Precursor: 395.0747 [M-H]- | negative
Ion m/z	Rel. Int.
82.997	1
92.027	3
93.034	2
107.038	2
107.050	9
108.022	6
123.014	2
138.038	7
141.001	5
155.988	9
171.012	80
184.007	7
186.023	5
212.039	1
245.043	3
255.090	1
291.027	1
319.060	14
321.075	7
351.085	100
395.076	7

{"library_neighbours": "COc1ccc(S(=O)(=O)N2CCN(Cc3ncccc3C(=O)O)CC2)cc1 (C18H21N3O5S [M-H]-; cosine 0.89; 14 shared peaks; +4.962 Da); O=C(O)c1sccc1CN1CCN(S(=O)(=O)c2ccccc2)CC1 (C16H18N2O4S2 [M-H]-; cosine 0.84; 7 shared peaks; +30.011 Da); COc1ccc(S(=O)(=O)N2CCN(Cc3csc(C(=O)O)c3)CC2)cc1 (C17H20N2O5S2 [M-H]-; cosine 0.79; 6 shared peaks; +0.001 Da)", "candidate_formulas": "C17H20N2O5S2 (+1.5 ppm), C18H21O6PS (+5.9 ppm), C20H14ClFN4O2 (+7.7 ppm); 220 CHNOPSFCl formulas within 10 ppm", "formula": "C17H20N2O5S2", "fragments": "351.085 C16H19N2O3S2-, 319.060 C15H15N2O2S2-, 171.012 C7H7O3S-, 155.988 C6H4O3S-, 107.050 C7H7O-", "neutral_losses": "CO2 (carbon dioxide) to 351.085", "smiles": "COc1ccc(S(=O)(=O)N2CCN(Cc3ccsc3C(=O)O)CC2)cc1", "instrument": "Bruker timsTOF Pro 2", "collision_energy": "stepped 20/40/60 eV", "ccs": "181.3"}
